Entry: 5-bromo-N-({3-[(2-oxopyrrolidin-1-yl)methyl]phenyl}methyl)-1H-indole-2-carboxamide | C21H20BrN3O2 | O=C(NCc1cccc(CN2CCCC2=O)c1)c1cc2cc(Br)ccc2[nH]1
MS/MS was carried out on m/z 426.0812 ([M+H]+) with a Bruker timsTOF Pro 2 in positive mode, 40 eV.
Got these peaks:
Abundant: [105.0708 221.9562]
Less abundant: [188.1083 324.0021 146.0612 219.1054 245.0840 218.0976]
Low abundance: [205.0911 79.0551 120.0806 193.9605 205.1006 312.0031]
CCS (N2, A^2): 192.9
